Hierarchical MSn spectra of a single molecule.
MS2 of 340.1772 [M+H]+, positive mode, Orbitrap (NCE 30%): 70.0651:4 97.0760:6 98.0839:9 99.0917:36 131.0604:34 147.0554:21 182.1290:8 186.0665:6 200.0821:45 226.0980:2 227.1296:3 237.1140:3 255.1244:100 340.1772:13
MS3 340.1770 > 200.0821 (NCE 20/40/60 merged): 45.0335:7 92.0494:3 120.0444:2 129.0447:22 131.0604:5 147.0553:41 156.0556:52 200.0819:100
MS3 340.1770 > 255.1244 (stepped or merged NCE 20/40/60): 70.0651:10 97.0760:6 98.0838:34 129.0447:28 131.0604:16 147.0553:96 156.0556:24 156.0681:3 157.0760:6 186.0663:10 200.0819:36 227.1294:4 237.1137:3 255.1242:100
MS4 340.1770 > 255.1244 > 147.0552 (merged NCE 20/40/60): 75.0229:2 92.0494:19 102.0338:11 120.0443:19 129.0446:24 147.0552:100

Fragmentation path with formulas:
C18H22N5O2+ -(C7H12N2O)-> C11H10N3O+
C18H22N5O2+ -(C4H7NO)-> C14H15N4O+
{"formula": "C18H21N5O2", "smiles": "C=CCNC(=O)CN1CCN(C(=O)c2nccc3cccnc23)CC1", "name": "2-[4-(1,7-naphthyridine-8-carbonyl)piperazin-1-yl]-N-(prop-2-en-1-yl)acetamide"}
